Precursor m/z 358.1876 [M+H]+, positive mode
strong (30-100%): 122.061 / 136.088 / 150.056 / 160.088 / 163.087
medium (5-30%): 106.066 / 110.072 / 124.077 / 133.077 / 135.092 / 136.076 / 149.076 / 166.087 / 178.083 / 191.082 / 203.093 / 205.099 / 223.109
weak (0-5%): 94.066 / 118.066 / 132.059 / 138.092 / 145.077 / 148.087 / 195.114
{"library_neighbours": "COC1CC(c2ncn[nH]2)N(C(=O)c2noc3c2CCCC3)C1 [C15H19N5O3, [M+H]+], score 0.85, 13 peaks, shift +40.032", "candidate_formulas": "C17H31Cl2F2N (+0.5 ppm), C18H23N5O3 (+0.7 ppm), C17H27NO7 (+4.4 ppm); 45 CHNOPSFCl formulas within 10 ppm", "formula": "C18H23N5O3", "fragments": "163.087 C9H11N2O+; 160.088 C9H10N3+; 150.056 C8H8NO2+; 136.088 C7H10N3+; 122.061 C7H8NO+", "smiles": "COC1CC(c2nc(C3CC3)n[nH]2)N(C(=O)c2noc3c2CCCC3)C1", "instrument": "Bruker timsTOF Pro 2", "collision_energy": "40 eV", "ccs": "189.5"}
